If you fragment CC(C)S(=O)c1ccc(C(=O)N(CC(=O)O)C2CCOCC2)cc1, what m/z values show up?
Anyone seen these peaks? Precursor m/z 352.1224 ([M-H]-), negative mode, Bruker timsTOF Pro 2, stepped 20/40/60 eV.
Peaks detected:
108.004: 17, 123.999: 54, 125.007: 30, 167.054: 26, 236.075: 26, 264.070: 19, 310.076: 100, 352.123: 22
Collision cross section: 189.7
